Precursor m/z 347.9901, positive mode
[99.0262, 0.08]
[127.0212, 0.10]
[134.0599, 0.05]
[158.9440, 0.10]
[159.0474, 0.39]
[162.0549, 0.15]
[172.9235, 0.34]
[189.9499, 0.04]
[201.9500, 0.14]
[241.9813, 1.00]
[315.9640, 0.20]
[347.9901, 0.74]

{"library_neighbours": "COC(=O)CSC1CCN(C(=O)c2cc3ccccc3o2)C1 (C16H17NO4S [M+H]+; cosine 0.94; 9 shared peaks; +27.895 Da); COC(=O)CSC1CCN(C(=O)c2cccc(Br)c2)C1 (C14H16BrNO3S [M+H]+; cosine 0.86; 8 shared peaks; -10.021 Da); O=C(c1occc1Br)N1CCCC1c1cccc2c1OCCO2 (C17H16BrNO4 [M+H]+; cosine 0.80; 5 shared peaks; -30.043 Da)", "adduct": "[M+H]+", "neutral_mass": "346.9827", "formula": "C12H14BrNO4S", "smiles": "O(C)C(=O)CSC1CCN(C(=O)c2ccc(Br)o2)C1", "instrument": "Orbitrap ID-X", "collision_energy": "NCE 20%"}
